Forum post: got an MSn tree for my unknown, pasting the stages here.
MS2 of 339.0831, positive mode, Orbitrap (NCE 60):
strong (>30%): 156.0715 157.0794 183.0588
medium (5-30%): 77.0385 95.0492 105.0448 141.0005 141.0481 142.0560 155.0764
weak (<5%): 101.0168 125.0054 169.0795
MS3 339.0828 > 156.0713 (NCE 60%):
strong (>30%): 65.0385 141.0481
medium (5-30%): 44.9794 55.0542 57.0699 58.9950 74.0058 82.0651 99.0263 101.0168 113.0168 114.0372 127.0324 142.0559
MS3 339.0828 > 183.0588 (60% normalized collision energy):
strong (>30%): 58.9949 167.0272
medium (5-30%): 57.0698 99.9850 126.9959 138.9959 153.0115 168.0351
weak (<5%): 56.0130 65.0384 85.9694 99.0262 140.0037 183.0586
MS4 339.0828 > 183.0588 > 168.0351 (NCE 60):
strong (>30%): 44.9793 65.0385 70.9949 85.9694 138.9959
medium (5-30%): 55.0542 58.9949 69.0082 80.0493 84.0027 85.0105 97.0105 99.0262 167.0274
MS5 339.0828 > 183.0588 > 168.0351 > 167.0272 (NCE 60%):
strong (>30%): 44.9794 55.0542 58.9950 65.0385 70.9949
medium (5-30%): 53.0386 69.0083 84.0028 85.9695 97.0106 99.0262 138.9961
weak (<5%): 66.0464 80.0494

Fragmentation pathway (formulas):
C15H19N2O3S2+ -(C8H7O3S)-> C7H12N2S+
C15H19N2O3S2+ -(C7H8O2S)-> C8H11N2OS+ -(CH3)-> C7H8N2OS+ -(H)-> C7H7N2OS+
1. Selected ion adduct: [M+H]+
2. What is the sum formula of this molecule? C15H18N2O3S2
3. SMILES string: O=S(=O)(CC(=O)Nc1nc(C(C)(C)C)cs1)c1ccccc1
